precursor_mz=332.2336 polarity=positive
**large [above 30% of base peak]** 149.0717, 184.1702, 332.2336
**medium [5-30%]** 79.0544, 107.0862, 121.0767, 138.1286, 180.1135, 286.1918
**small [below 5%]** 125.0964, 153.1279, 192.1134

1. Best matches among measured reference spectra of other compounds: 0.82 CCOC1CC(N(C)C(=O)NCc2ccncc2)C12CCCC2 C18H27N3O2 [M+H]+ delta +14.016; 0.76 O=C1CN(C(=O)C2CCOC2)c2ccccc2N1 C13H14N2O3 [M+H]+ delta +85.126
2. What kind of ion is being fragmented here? [M+H]+
3. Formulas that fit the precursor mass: C12H29N9S (-1.0 ppm), C19H29N3O2 (+1.0 ppm), C17H34NO3P (-3.9 ppm), C14H29F4N3O (+5.0 ppm), C17H28F3N3 (+8.4 ppm); 13 CHNOPSFCl formulas within 10 ppm
4. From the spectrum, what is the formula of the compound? C19H29N3O2
5. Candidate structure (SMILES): CCOC1CC(N(C)C(=O)C2CC2c2cnn(C)c2)C12CCCC2
6. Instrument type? Bruker timsTOF Pro 2
7. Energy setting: 20 eV
8. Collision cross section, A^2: 185.6
